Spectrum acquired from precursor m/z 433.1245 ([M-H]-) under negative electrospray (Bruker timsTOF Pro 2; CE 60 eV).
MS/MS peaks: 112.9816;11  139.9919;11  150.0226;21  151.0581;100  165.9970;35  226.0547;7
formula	C21H26N2O4S2
fragments	226.0547 C10H12NO3S-, 165.9970 C7H4NO2S-, 151.0581 C9H11S-, 150.0226 C4H8NO3S-, 139.9919 C6H4O2S-
smiles	O=C(NCc1ccc(S(=O)(=O)N2CCOCC2)cc1)c1cc2c(s1)CCCCC2
name	N-{[4-(morpholine-4-sulfonyl)phenyl]methyl}-4H,5H,6H,7H,8H-cyclohepta[b]thiophene-2-carboxamide
